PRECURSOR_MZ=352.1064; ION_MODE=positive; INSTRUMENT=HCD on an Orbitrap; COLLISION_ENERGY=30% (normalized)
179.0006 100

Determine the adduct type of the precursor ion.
[M+H]+
Exact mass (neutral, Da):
351.0986
Which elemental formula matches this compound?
C16H18ClN3O4
Peak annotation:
179.0006 C8H4ClN2O+
The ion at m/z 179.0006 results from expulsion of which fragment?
C8H15NO3
Structure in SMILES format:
O=C(O)CCN(CC1CCCO1)C(=O)c1cnn2cccc(Cl)c12
